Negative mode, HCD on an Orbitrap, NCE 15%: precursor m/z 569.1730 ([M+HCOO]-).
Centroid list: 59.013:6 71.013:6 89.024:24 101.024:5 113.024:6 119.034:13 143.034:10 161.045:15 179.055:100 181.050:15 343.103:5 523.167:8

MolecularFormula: C21H32O15. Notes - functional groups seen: alcohol, glycoside, epoxide. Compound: Rehmannioside A. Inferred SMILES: OCC1OC(OCC2OC(OC3OC=CC4C(O)C5OC5(CO)C34)C(O)C(O)C2O)C(O)C(O)C1O.
